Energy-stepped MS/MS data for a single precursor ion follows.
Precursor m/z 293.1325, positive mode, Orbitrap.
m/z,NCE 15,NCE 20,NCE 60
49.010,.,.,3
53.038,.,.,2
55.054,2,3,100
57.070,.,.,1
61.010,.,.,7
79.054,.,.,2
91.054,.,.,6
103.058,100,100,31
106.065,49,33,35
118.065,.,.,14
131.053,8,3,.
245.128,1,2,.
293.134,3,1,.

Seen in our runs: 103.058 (C5H11S+) tops the low-energy scan, 55.054 (C4H7+) tops the high-energy scan.
adduct	[M+H]+
fragments	118.065 C8H8N+; 106.065 C7H8N+; 103.058 C5H11S+; 55.054 C4H7+
formula	C15H20N2O2S
smiles	CSCC(C)(C)C(=O)N1CC(=O)Nc2ccccc2C1
